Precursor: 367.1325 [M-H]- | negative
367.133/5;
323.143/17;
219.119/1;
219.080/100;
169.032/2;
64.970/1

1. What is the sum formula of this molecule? C17H24N2O5S
2. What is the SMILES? O=C(O)c1cc(S(=O)(=O)N2CCC3OCCN(C)C3C2)cc(C)c1C
3. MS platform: Orbitrap ID-X
4. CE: 30% (normalized)
